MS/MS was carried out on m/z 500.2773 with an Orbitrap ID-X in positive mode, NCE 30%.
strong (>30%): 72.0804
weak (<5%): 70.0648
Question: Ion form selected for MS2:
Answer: [M+H]+
Question: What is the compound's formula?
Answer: C28H33N7O2
Question: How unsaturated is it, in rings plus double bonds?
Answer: 16
Question: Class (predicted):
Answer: Indoles and derivatives / N-alkylindoles
Question: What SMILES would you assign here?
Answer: C=CC(=O)Nc1cc(Nc2nccc(-c3cn(C)c4ccccc34)n2)c(OC)cc1N(C)CCN(C)C
Question: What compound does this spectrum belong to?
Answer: osimertinib
